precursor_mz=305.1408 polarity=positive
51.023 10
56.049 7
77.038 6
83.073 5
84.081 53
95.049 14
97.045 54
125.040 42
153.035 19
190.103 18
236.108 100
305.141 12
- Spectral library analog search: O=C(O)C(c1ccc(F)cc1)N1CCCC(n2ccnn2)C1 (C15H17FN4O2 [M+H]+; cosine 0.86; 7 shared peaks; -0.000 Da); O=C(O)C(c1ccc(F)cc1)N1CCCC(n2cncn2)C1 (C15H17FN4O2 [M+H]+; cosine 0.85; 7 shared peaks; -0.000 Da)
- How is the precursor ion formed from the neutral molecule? [M+H]+
- Best-fit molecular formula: C15H17FN4O2
- Which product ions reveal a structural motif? 84.081 = tetrahydropyridinium (piperidine type); 77.038 = phenyl
- Annotation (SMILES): O=C(O)C(c1ccccc1F)N1CCCC(n2cncn2)C1
- MS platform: Orbitrap ID-X, MSn scans merged into one pseudo-MS2
- CE: NCE 20/30/40/60 merged
